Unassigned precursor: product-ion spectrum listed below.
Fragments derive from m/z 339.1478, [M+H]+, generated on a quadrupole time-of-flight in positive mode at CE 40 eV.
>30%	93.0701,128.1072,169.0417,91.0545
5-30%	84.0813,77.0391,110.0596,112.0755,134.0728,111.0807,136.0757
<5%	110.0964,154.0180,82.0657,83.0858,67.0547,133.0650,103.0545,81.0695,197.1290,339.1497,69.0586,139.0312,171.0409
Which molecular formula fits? C17H23ClN2O3
Identify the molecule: N-[2-(2-chloro-4-methoxyphenyl)ethyl]-3-hydroxy-8-azabicyclo[3.2.1]octane-8-carboxamide
Connectivity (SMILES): COc1ccc(CCNC(=O)N2C3CCC2CC(O)C3)c(Cl)c1
